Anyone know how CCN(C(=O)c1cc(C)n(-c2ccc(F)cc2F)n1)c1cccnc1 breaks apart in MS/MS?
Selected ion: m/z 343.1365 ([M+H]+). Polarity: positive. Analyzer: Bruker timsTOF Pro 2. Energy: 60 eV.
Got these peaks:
m/z 121.042 5% = C6H5N2O+, 125.021 9%, 126.032 6%, 139.036 5%, 140.032 10%, 146.041 10%, 151.024 8%, 152.032 41%, 153.039 25%, 154.045 15%, 159.036 8%, 166.047 28%, 168.050 10%, 173.052 15%, 178.034 100% = C9H4F2N2+, 180.043 6%, 192.049 9% = C10H6F2N2+, 193.058 12% = C10H7F2N2+, 220.069 82% = C11H8F2N3+, 221.057 35%.
CCS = 182.1
